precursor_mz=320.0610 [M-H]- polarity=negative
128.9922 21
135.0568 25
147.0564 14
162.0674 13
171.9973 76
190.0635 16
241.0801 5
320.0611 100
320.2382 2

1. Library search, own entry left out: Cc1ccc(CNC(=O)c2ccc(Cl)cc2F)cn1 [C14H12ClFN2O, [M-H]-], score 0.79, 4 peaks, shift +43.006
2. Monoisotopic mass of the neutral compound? 321.0680
3. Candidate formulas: C15H13ClFN3O2 (+0.8 ppm), C10H13ClF5N3O (+4.8 ppm), C13H12ClF4N3 (+8.4 ppm), C11H17FN3O3PS (-9.2 ppm); 67 CHNOPSFCl formulas within 10 ppm
4. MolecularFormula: C15H13ClFN3O2
5. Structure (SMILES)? c1cc(C(=O)NCc2ccc(NC(N)=O)cc2)c(Cl)cc1F
6. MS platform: Bruker timsTOF Pro 2
7. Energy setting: 20 eV
8. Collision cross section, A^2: 192.6
